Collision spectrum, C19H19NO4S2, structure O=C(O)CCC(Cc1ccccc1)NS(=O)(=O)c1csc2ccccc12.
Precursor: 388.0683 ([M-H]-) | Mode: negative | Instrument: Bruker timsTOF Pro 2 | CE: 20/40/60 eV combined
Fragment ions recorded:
below 5%: [213.9807]
5-30%: [77.9656,133.0120,148.0228]
above 30% of base peak: [211.9846,388.0686]
Collision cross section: 186.9
